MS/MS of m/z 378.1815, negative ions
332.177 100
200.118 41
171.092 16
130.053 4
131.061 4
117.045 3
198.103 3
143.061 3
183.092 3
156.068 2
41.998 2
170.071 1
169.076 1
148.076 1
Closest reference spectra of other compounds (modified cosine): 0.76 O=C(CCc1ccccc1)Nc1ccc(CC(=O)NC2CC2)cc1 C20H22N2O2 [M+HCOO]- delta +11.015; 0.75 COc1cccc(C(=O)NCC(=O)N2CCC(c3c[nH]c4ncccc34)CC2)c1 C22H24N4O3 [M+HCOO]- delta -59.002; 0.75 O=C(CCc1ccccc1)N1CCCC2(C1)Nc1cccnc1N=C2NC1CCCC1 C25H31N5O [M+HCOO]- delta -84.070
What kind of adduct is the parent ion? [M+HCOO]-
Mass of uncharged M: 333.1841
Which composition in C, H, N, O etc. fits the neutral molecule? C21H23N3O
Groups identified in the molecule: amide, benzene ring, piperidine, imidazole
Annotation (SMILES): Cc1ccc(C(=O)N2CCCC(c3nc4ccccc4[nH]3)C2)cc1C
MS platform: Orbitrap ID-X
Collision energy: stepped or merged NCE 15/20/60
